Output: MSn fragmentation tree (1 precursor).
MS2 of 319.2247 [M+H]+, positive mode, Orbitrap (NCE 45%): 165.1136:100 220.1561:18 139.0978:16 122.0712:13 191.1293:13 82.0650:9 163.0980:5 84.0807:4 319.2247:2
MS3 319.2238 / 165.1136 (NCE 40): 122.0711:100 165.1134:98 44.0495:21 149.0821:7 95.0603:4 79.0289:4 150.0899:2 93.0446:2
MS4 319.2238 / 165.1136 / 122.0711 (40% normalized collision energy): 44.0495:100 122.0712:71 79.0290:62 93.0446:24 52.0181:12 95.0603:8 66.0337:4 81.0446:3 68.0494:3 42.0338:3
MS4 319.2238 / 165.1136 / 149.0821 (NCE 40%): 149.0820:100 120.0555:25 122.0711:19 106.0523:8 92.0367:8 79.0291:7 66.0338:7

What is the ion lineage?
C16H27N6O+, minus C8H14N2O gives C8H13N4+, minus C2H5N gives C6H8N3+
C16H27N6O+, minus C8H14N2O gives C8H13N4+, minus CH4 gives C7H9N4+
{"formula": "C16H26N6O", "smiles": "CN(C)c1ccc(N2CCN(CC(=O)N3CCCC3)CC2)nn1"}
